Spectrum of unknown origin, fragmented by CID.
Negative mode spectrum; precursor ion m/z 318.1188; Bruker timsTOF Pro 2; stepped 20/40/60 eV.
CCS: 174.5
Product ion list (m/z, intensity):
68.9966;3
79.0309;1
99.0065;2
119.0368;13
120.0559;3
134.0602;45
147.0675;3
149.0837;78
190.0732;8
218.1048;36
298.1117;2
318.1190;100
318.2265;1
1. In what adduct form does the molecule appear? [M-H]-
2. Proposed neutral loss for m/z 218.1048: C2H3F3O
3. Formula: C12H16F3N5O2
4. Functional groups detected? amide; pyrazole; trifluoromethyl
5. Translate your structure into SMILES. CCc1nn(C)c2[nH]nc(NC(=O)CCOCC(F)(F)F)c12
